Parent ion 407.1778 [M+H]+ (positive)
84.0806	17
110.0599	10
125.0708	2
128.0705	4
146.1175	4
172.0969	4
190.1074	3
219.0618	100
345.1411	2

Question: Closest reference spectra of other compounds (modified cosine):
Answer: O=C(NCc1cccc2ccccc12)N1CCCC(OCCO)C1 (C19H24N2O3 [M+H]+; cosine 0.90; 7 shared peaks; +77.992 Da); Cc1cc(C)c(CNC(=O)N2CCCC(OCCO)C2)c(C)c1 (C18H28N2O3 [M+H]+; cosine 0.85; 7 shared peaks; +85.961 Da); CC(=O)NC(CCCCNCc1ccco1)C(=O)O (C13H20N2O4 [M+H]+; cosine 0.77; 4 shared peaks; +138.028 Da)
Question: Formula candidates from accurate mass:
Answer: C12H26F3N6O4P (0.0 ppm), C21H24F2N2O4 (+0.3 ppm), C18H28ClF5O2 (+1.8 ppm); 69 CHNOPSFCl formulas within 5 ppm
Question: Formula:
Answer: C21H24F2N2O4
Question: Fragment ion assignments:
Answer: 219.0618 C13H9F2O+, 146.1175 C7H16NO2+, 128.0705 C6H10NO2+, 110.0599 C6H8NO+, 84.0806 C5H10N+
Question: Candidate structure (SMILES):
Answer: O=C(NCc1ccc(Oc2ccccc2F)c(F)c1)N1CCC(OCCO)CC1
Question: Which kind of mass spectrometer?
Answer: Orbitrap ID-X
Question: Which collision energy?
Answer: NCE 20%
